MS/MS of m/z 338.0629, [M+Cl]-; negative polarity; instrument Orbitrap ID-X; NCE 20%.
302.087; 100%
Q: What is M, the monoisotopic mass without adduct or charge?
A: 303.0941
Q: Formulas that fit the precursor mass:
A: C9H23ClN3O2PS (-0.7 ppm), C16H15ClFN3 (-1.2 ppm), C13H18FNO4S (-1.8 ppm); 20 CHNOPSFCl formulas within 5 ppm
Q: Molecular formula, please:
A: C13H18FNO4S
Q: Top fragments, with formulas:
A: 302.087 C13H17FNO4S-
Q: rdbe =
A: 5
Q: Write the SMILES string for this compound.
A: O=S(=O)(Cc1cccc(F)c1)NCC1(O)CCOCC1
